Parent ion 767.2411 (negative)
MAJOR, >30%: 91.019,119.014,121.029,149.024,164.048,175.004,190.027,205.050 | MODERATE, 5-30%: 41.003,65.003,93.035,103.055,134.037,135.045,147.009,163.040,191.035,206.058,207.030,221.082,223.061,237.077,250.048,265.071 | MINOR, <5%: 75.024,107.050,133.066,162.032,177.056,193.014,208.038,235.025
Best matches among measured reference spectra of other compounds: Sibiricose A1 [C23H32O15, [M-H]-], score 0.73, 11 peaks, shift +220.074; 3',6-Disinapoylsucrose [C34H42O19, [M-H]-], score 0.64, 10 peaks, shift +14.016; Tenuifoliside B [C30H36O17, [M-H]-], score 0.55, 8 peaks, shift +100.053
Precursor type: [M-H]-
Assigned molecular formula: C35H44O19
Neutral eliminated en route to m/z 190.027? C25H37O15
Assign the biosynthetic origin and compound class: Shikimates and Phenylpropanoids; Lignans
Compound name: Tenuifoliside C
Structure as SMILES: O(C1OC(COC(=O)C=Cc2cc(OC)c(O)c(OC)c2)C(O)C(O)C1O)C1(CO)OC(CO)C(O)C1OC(=O)C=Cc1cc(OC)c(OC)c(OC)c1
Taxa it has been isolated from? Polygala tenuifolia, Polygala sibirica, Polygala glomerata and 4 more
Instrument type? Orbitrap ID-X, MSn scans merged into one pseudo-MS2
CE: stepped or merged NCE 20/30/40/60
